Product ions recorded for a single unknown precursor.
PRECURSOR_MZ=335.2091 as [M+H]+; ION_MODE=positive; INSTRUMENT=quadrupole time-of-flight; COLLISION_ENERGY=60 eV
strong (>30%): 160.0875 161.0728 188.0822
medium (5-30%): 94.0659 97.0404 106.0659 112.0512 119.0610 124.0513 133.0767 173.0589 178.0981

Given [M+H]+, one obtains M = 335.2091 - 1.0073 = 334.2018 Da.
20 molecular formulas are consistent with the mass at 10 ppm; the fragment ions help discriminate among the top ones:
C15H23FN8 -3.4 ppm, 63%
C17H26N4O3 +4.0 ppm, 87%
C11H27N8O2P +7.1 ppm, 71%
Most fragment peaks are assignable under C17H26N4O3, so it is kept (+4.0 ppm, RDBE 7).
Main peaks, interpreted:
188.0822 C10H10N3O+, loss of C7H17NO2
178.0981 C9H12N3O+, loss of C8H15NO2
161.0728 C9H9N2O+, loss of C8H18N2O2
160.0875 C9H10N3+, loss of C8H17NO3
133.0767 C8H9N2+, loss of C9H18N2O3
124.0513 C5H6N3O+, loss of C12H21NO2
94.0659 C6H8N+, loss of C11H19N3O3
Parts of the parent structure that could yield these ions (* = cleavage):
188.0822 *C(=O)C1CN(c2nccnc2*)CC1C
160.0875 *c1nccnc1N1CC(*)C(C)C1
The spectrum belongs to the C17H26N4O3 compound CC(C)Oc1nccnc1N1CC(C)C(C(=O)N2CCOCC2)C1.
Isomeric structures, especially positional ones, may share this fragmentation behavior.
